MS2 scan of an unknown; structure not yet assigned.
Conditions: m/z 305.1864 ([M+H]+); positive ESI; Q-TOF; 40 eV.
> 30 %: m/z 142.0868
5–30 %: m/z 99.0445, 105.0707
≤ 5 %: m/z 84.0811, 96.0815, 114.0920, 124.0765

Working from [M+H]+: M = 305.1864 - 1.0073 = 304.1791 Da.
The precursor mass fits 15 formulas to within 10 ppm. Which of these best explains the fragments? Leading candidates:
C10H24N8OS -0.8 ppm, 100%
C17H24N2O3 +1.4 ppm, 100%
C14H25FN2O4 -2.3 ppm, 91%
C11H25N6O2P +4.8 ppm, 100%
C10H21FN8O2 +6.5 ppm, 100%
Result: C17H24N2O3 (+1.4 ppm, RDBE 7). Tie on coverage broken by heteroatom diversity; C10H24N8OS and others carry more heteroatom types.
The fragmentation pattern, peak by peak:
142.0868 C7H12NO2+, loss of C10H13NO
124.0765 C7H10NO+, loss of C10H15NO2
105.0707 C8H9+, loss of C9H16N2O3
99.0445 C5H7O2+, loss of C12H18N2O
In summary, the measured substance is Cc1ccccc1CN(C)C(=O)CN1CCCC(C(=O)O)C1, of composition C17H24N2O3.
